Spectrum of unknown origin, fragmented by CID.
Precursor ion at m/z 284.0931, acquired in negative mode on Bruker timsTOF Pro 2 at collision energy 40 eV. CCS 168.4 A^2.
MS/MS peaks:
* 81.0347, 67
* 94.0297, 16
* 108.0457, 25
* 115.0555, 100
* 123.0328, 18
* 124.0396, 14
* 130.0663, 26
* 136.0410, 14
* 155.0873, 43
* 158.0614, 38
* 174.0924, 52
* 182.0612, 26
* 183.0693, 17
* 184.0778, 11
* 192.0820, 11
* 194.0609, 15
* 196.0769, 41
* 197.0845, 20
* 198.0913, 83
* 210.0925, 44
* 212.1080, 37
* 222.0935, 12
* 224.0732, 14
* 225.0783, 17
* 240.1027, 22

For [M-H]- the neutral molecule weighs 284.0931 + 1.0073 = 285.1004.
The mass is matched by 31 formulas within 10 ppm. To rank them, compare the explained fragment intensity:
C16H15NO4 +0.9 ppm, 100%
C10H16N5O3P +4.6 ppm, 100%
C9H12FN7O3 +6.4 ppm, 100%
C7H20N5O3PS -7.3 ppm, 93%
C14H12FN5O -7.8 ppm, 92%
Tied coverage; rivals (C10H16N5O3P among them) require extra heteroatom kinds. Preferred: C16H15NO4, +0.9 ppm, RDBE 10.
Peak-by-peak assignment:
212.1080 C14H14NO-, loss of C2O3
210.0925 C14H12NO-, loss of C2H2O3
198.0913 C13H12NO-, loss of C3H2O3
196.0769 C13H10NO-, loss of C3H4O3
182.0612 C12H8NO-, loss of C4H6O3
158.0614 C10H8NO-, loss of C6H6O3
130.0663 C9H8N-, loss of C7H6O4
115.0555 C9H7-, loss of C7H7NO4
81.0347 C5H5O-, loss of C11H9NO3
Annotation: O=C(O)C1Cc2ccccc2CN1C(=O)c1ccoc1C, C16H15NO4
